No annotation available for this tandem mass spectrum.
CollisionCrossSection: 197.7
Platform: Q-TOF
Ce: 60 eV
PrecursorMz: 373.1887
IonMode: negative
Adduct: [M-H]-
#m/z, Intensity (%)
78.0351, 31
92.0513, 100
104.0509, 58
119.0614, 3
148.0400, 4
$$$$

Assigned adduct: [M-H]-. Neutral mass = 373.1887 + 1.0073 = 374.1960 Da.
Accurate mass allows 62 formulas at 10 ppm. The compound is C19H26N4O4 (+1.5 ppm, 9 rings plus double bonds).
Fragments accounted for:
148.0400 C8H6NO2-, loss of C11H19N3O2
119.0614 C7H7N2-, loss of C12H18N2O4
104.0509 C7H6N-, loss of C12H19N3O4
92.0513 C6H6N-, loss of C13H19N3O4
78.0351 C5H4N-, loss of C14H21N3O4
Substructures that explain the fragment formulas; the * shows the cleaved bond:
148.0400 *C(Cc1ccncc1)C(=O)O
119.0614 *NC(*)Cc1ccncc1
104.0509 *C(*)Cc1ccncc1
92.0513 *Cc1ccncc1
Note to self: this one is O=C(NC(Cc1ccncc1)C(=O)O)C1CCN(C(=O)N2CCCC2)CC1, C19H26N4O4.
